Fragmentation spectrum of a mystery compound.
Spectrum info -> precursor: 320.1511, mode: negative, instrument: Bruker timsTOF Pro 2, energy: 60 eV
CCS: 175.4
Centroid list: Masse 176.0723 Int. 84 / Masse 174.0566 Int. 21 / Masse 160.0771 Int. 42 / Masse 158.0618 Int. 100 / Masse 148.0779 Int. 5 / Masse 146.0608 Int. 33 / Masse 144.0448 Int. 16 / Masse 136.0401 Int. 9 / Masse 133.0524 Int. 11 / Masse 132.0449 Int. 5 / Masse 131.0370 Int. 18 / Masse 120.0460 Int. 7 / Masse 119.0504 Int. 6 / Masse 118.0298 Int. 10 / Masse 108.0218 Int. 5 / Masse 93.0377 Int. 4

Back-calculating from [M-H]-, 320.1511 + 1.0073 yields a neutral mass of 321.1584 Da.
The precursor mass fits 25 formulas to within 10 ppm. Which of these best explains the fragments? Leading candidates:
C18H19N5O -1.8 ppm, 99%
C17H23NO5 +2.3 ppm, 99%
C15H20FN5O2 -5.4 ppm, 99%
C16H24N3O2P -7.0 ppm, 99%
Coverage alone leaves C17H23NO5 and C18H19N5O tied. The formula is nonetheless C17H23NO5 (+2.3 ppm, RDBE 7).
Formulas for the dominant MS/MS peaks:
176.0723 C10H10NO2-, loss of C7H12O3
174.0566 C10H8NO2-, loss of C7H14O3
160.0771 C10H10NO-, loss of C7H12O4
158.0618 C10H8NO-, loss of C7H14O4
146.0608 C9H8NO-, loss of C8H14O4
144.0448 C9H6NO-, loss of C8H16O4
136.0401 C7H6NO2-, loss of C10H16O3
120.0460 C7H6NO-, loss of C10H16O4
118.0298 C7H4NO-, loss of C10H18O4
Observed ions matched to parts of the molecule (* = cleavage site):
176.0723 *NCc1ccc2c(c1)OCCCO2
Final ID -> CC(C)(CC(=O)O)CC(=O)NCc1ccc2c(c1)OCCCO2 | C17H23NO5
